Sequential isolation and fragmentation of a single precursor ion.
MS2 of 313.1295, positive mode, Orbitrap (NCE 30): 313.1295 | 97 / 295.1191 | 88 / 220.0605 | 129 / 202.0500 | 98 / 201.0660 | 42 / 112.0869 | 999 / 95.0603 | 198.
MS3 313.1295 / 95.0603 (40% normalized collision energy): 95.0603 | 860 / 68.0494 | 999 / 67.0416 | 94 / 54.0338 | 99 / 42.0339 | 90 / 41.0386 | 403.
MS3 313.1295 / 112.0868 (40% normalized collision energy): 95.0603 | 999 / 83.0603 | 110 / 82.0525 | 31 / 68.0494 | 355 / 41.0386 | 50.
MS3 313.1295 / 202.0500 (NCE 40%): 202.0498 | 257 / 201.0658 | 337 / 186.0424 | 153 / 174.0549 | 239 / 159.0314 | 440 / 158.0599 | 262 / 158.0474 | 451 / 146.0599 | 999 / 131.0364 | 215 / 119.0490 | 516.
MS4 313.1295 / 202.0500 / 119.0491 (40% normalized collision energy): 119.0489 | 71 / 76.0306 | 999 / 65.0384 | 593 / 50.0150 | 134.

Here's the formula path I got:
C16H17N4O3+, minus C11H10N2O3 gives C5H7N2+
C16H17N4O3+, minus C11H7NO3 gives C5H10N3+
C16H17N4O3+, minus C5H9N3 gives C11H8NO3+
ADDUCT	[M+H]+
FORMULA	C16H16N4O3
SMILES	COc1ccc2c(=O)c(C(=O)NCCc3cnc[nH]3)c[nH]c2c1
